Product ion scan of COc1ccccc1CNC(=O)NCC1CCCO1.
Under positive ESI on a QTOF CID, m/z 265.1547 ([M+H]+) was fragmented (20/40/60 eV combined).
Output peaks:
• {65.039, 6}
• {67.054, 8}
• {84.081, 8}
• {85.065, 39}
• {91.054, 85}
• {93.070, 7}
• {102.092, 100}
• {121.065, 71}
• {265.156, 5}
Collision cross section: 158.5
